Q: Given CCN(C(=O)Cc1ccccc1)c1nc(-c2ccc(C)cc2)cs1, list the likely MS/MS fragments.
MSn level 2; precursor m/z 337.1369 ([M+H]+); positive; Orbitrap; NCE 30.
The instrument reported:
strong (>30%): 219.0951 [C12H15N2S+]
medium (5-30%): 91.0540 [C7H7+] 146.0963 [C10H12N+] 337.1368 [C20H21N2OS+]
weak (<5%): 118.0650 [C8H8N+]
